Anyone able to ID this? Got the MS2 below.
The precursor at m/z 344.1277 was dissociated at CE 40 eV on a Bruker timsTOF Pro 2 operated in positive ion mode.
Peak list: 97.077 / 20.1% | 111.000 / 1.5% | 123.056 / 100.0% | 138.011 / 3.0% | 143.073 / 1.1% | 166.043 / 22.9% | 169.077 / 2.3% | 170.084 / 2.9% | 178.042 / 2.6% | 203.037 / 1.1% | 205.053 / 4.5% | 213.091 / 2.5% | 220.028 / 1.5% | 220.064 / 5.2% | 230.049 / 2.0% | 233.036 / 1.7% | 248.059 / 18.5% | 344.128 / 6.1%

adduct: [M+H]+
formula: C17H18ClN5O
smiles: CCc1c(NC(=O)c2cc(C)nn2C)cnn1-c1cccc(Cl)c1
